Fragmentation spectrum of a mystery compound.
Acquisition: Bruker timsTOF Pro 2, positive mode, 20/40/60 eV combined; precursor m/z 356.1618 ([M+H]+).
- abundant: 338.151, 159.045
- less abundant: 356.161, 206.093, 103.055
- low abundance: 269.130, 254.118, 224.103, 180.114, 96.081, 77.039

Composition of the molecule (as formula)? C19H21N3O4. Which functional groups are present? amide; alcohol; benzene ring; piperidine; furan. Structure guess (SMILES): Cc1noc(CC2(O)CCCN(C(=O)c3cc4cccc(C)c4o3)C2)n1. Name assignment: 3-[(3-methyl-1,2,4-oxadiazol-5-yl)methyl]-1-(7-methyl-1-benzofuran-2-carbonyl)piperidin-3-ol.
